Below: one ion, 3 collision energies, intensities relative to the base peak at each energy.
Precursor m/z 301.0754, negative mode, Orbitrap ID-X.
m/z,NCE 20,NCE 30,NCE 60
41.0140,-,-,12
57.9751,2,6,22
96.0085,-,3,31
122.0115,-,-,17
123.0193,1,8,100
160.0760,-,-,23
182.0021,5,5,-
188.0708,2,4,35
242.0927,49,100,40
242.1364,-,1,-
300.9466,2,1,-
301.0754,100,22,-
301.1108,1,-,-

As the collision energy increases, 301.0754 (C14H13N4O2S-) gives way to 123.0193 (C5H3N2O2-) as the dominant ion.
- Determine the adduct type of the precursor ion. [M-H]-
- Formula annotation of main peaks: 188.0708 C11H10NO2-, 160.0760 C10H10NO-, 123.0193 C5H3N2O2-, 96.0085 C4H2NO2-
- State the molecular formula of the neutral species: C14H14N4O2S
- 2D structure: Cc1ccc(N2CC(C(=O)Nc3nncs3)CC2=O)cc1
